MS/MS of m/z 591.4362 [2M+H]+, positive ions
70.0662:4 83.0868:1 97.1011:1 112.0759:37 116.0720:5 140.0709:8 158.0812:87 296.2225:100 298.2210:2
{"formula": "C17H29NO3", "fragments": "296.2225 C17H30NO3+; 158.0812 C7H12NO3+; 140.0709 C7H10NO2+; 116.0720 C5H10NO2+; 112.0759 C6H10NO+", "diagnostic_ions": "70.0662 = pyrrolinium (proline/pyrrolidine immonium)", "smiles": "CC(C)(C)C1CCC(OC(=O)C2CCCN2C(C)=O)CC1", "instrument": "Bruker timsTOF Pro 2", "collision_energy": "20/40/60 eV combined", "ccs": "275.1"}
